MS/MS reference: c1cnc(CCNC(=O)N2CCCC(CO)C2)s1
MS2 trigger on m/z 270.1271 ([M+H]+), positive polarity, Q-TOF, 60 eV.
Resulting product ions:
strong (over 30%): 112.022
medium (5 to 30%): 155.028 116.107 99.014 98.097 81.070 79.054
weak (up to 5%): 86.006 77.039
